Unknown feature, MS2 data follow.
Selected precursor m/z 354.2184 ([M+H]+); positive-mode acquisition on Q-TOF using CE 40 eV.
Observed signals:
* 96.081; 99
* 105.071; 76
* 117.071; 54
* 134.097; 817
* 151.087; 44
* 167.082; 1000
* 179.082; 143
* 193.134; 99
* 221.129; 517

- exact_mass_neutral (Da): 353.2103
- What's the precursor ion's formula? C21H28N3O2+
- Can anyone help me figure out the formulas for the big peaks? 221.129 C12H17N2O2+, 179.082 C9H11N2O2+, 167.082 C8H11N2O2+, 134.097 C9H12N+, 96.081 C6H10N+
- Write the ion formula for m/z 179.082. C9H11N2O2+
- Mass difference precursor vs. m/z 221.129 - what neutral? C9H11N
- Neutral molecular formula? C21H27N3O2
- Hydrogen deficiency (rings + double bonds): 10
- What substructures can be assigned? imide, tertiary amine, urea, benzene ring, piperidine
- Write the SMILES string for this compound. CC(C)(CN1C(=O)N2CCCC3CC32C1=O)N1CCc2ccccc2C1
